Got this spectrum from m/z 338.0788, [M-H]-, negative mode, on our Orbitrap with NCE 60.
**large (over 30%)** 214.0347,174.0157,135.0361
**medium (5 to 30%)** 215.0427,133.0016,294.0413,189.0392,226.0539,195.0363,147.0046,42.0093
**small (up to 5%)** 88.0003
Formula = C13H9F4N7
Smiles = CNc1ncc(-c2nnnn2-c2ccc(F)cc2)c(C(F)(F)F)n1
Name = N-[5-[1-(4-fluorophenyl)-1H-tetraazol-5-yl]-4-(trifluoromethyl)-2-pyrimidinyl]-N-methylamine
